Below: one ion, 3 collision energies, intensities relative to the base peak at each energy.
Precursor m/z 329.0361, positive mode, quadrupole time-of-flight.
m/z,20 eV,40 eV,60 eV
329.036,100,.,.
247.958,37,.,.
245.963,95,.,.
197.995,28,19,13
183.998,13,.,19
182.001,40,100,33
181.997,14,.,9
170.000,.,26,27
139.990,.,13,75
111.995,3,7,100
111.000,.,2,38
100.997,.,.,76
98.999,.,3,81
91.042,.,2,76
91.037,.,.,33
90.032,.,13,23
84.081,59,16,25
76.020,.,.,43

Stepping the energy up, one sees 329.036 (C13H14ClN2O4S+) lose its lead to 111.995 (C5H3ClN+).
Precursor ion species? [M+H-H2O]+
Predicted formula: C13H15ClN2O5S
Output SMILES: CC1(CO)CCN1S(=O)(=O)c1cc2c(cc1Cl)NC(=O)CO2
